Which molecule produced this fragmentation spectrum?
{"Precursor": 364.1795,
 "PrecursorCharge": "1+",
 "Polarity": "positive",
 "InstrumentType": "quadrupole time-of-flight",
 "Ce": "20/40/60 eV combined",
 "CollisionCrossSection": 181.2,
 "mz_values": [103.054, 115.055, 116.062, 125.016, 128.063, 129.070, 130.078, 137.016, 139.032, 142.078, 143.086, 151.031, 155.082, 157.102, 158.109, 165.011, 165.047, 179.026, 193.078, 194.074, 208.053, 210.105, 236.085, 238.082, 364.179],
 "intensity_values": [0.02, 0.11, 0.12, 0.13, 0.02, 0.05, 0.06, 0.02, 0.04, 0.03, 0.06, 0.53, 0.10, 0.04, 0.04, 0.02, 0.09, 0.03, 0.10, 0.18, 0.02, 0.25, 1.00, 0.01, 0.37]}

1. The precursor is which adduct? [M+H]+
2. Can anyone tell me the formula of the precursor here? C19H27ClN3O2+
3. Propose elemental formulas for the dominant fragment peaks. 236.085 C13H15ClNO+; 210.105 C12H17ClN+; 151.031 C9H8Cl+
4. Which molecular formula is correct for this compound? C19H26ClN3O2
5. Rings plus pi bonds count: 8
6. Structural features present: lactam; urea; benzene ring; piperidine; aryl chloride
7. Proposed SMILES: CN1CC(CNC(=O)N2CCC(C)(c3cccc(Cl)c3)CC2)CC1=O
